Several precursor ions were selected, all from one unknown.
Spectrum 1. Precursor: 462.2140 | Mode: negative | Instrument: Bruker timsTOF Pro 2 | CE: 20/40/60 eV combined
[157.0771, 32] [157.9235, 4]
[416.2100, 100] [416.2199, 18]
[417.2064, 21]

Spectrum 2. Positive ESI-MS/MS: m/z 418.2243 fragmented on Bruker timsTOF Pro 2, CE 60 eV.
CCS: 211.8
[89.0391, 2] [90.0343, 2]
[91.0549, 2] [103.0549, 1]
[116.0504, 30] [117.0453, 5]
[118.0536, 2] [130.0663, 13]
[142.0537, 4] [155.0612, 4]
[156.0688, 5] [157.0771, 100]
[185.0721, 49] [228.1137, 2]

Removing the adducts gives 417.2158 from 462.2140 as [M+HCOO]-, 417.2170 from 418.2243 as [M+H]+.
{"formula": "C24H27N5O2", "fragments": "from the [M+H]+ precursor, 185.0721 C11H9N2O+; 157.0771 C10H9N2+; 156.0688 C10H8N2+; 130.0663 C9H8N+; 116.0504 C8H6N+", "smiles": "Cc1ccn(-c2cccc(C(=O)N3CCN(CC(=O)NCc4ccccc4)CC3)c2)n1"}
